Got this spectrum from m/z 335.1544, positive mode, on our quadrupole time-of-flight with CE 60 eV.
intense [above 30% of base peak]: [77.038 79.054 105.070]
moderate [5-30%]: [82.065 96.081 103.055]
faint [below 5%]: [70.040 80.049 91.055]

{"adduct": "[M+H]+", "neutral_mass": "334.1463", "precursor_ion": "C16H23N4O2S+", "fragments": "105.070 C8H9+; 79.054 C6H7+; 77.038 C6H5+", "diagnostic_ions": "77.038 = phenyl", "formula": "C16H22N4O2S", "rdbe": "8", "groups": "sulfonamide; benzene ring; piperidine", "smiles": "Cc1ccc(S(=O)(=O)N2CCCC(Cn3cncn3)C2)c(C)c1"}
